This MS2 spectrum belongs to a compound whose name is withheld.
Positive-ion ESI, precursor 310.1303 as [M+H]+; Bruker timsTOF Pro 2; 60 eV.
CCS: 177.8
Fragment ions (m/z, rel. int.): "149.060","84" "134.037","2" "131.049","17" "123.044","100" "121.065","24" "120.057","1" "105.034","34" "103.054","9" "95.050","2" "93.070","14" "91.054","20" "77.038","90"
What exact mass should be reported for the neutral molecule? 309.1226. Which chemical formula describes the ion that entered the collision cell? C16H16N5O2+. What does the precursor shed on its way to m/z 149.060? C7H7N5. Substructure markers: 91.054 = benzyl/tropylium; 77.038 = phenyl. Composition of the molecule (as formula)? C16H15N5O2. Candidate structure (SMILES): c1cnn(-c2cncc(NCc3ccc4c(c3)OCCO4)n2)c1.
